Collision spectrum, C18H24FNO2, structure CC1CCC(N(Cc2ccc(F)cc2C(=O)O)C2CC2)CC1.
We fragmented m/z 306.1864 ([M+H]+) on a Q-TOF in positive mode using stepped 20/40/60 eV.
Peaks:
big peaks [>30%]: m/z 153.035 [C8H6FO2+], 306.187 [C18H25FNO2+]
mid-size peaks [5-30%]: m/z 77.039, 97.045 [C6H6F+], 192.082 [C11H11FNO+], 210.093 [C11H13FNO2+]
small peaks [<5%]: m/z 95.030 [C6H4F+], 96.081 [C6H10N+], 97.102 [C7H13+], 109.045 [C7H6F+], 138.128 [C9H16N+], 151.019 [C8H4FO2+]
Collision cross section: 169.4
